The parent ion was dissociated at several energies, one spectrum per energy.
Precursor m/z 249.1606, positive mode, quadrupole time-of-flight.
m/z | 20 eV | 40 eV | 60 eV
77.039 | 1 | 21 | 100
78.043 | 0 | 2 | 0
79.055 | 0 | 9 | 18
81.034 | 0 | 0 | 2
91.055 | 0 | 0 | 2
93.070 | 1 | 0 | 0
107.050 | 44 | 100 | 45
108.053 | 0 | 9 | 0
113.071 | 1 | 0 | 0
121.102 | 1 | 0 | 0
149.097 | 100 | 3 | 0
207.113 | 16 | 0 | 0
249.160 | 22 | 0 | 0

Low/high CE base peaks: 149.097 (C10H13O+) / 77.039 (C6H5+).
1. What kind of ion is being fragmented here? [M+H]+
2. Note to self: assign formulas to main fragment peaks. 207.113 C11H15N2O2+, 149.097 C10H13O+, 107.050 C7H7O+, 79.055 C6H7+, 77.039 C6H5+
3. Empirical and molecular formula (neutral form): C14H20N2O2
4. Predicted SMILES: C=CCNC(=O)NCc1cccc(OC(C)C)c1
